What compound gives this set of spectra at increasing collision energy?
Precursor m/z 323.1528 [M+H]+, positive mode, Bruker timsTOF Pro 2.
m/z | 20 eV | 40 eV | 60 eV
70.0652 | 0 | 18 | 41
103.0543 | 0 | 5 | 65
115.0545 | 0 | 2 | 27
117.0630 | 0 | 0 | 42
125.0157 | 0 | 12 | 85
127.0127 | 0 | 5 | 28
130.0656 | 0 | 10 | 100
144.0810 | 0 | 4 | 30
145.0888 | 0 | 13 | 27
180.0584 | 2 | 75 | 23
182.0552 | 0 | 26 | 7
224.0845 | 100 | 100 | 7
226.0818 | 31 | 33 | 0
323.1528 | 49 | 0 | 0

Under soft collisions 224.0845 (C12H15ClNO+) leads; under hard collisions 130.0656 (C9H8N+) leads.
Give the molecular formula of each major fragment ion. 224.0845 C12H15ClNO+, 180.0584 C10H11ClN+, 145.0888 C10H11N+, 144.0810 C10H10N+, 130.0656 C9H8N+, 125.0157 C7H6Cl+, 115.0545 C9H7+, 103.0543 C8H7+
What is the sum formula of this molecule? C17H23ClN2O2
Structure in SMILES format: CC(C(=O)N1CCCC1)N1CCOC(c2ccc(Cl)cc2)C1
Identify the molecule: 2-[2-(4-chlorophenyl)morpholin-4-yl]-1-(pyrrolidin-1-yl)propan-1-one
